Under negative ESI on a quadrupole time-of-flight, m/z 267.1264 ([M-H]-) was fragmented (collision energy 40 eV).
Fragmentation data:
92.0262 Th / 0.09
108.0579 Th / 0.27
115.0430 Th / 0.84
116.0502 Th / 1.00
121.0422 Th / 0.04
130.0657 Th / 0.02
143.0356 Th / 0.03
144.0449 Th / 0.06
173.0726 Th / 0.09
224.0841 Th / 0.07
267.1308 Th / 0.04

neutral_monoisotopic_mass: 268.1324. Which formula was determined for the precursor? C15H15N4O-. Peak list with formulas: 224.0841 C13H10N3O-; 173.0726 C10H9N2O-; 144.0449 C9H6NO-; 121.0422 C6H5N2O-; 116.0502 C8H6N-; 115.0430 C8H5N-; 108.0579 C5H6N3-. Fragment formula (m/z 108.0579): C5H6N3-. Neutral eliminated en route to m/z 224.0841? C2H5N. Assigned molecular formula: C15H16N4O. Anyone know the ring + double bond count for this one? 10. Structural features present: amide, benzene ring, indole, imidazole. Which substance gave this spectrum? N-methyl-N-[(1-methyl-1H-imidazol-2-yl)methyl]-1H-indole-2-carboxamide. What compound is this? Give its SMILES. CN(Cc1nccn1C)C(=O)c1cc2ccccc2[nH]1.
